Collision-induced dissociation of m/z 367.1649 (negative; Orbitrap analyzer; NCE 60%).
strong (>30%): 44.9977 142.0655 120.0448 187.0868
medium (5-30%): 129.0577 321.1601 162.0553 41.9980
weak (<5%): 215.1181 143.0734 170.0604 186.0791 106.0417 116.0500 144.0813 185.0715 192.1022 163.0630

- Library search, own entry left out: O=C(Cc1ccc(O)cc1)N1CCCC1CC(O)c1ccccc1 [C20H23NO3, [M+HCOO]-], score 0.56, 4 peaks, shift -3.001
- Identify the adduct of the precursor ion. [M+HCOO]-
- Formula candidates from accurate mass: C15H23ClN6 (-1.8 ppm), C13H27FN4S2 (+1.8 ppm), C18H21F3N2 (+3.1 ppm), C10H20F2N8O2 (-3.2 ppm), C20H22N2O2 (-4.4 ppm); 16 CHNOPSFCl formulas within 5 ppm
- Deduce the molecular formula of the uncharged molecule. C20H22N2O2
- Key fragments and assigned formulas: 321.1601 C20H21N2O2-; 187.0868 C11H11N2O-; 162.0553 C9H8NO2-; 143.0734 C10H9N-; 142.0655 C10H8N-; 129.0577 C9H7N-; 120.0448 C7H6NO-; 41.9980 CNO-
- Any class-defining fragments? 41.9980 = cyanate
- What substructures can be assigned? amide, benzene ring, indole
- Which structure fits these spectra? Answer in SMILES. CCOc1ccc(CNC(=O)CCc2cccc3[nH]ccc23)cc1
- So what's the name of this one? N-[(4-ETHOXYPHENYL)METHYL]-3-(1H-INDOL-4-YL)PROPANAMIDE
